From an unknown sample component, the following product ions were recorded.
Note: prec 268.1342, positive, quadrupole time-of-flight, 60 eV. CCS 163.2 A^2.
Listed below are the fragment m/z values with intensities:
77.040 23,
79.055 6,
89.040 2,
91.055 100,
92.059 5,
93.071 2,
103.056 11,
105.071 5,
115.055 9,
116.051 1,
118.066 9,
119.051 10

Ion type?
[M+H]+
Elemental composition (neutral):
C17H17NO2
Can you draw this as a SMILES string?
Cc1ccc(C(=O)NC2(c3ccccc3)COC2)cc1
